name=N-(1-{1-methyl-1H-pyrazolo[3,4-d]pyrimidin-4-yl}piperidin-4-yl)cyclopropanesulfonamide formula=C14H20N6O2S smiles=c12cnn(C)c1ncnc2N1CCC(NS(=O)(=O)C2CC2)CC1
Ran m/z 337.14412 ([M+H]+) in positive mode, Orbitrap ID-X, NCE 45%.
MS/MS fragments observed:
162.07724:999[C7H8N5+] 188.09296:164[C9H10N5+] 216.12439:550[C11H14N5+] 337.14401:105[C14H21N6O2S+]
